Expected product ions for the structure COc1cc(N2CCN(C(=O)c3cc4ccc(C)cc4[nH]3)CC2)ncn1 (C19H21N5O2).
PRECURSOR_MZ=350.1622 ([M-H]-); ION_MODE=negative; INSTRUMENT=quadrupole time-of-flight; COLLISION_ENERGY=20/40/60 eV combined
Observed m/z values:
strong (>30%): 350.1634 [C19H20N5O2-] 130.0662 [C9H8N-]
medium (5-30%): 199.0882 [C12H11N2O-] 124.0513 [C5H6N3O-] 109.0289
weak (<5%): 125.0358 238.0986 193.0731 [C8H9N4O2-] 225.1037 [C14H13N2O-] 281.1052 224.1191 [C14H14N3-]
Collision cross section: 195.1
